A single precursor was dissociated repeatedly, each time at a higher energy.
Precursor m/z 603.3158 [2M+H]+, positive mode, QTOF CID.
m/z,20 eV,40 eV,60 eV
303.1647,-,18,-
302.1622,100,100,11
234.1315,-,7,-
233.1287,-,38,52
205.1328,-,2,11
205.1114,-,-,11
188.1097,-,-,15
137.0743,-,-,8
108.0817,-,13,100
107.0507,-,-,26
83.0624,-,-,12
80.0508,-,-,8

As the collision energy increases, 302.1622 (C15H20N5O2+) gives way to 108.0817 (C7H10N+) as the dominant ion.
What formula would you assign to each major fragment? 302.1622 C15H20N5O2+; 205.1114 C10H13N4O+; 188.1097 C12H14NO+; 108.0817 C7H10N+; 107.0507 C7H7O+; 83.0624 C4H7N2+. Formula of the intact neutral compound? C15H19N5O2. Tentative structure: C1(NC(=O)c2ccc(Cn3ccnn3)o2)CCNC12CCC2.
